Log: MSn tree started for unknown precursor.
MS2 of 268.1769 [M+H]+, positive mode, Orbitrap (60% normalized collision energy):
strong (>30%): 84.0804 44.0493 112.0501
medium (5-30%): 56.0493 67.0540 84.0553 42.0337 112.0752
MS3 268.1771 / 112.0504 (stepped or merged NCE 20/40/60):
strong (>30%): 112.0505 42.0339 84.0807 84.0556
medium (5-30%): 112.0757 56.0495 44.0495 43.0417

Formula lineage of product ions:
C12H22N5O2+, minus C8H16N2O gives C4H6N3O+
Q: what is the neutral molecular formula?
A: C12H21N5O2
Q: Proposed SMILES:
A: CCNC(=O)N1CCCC(c2nc(N(C)C)no2)C1
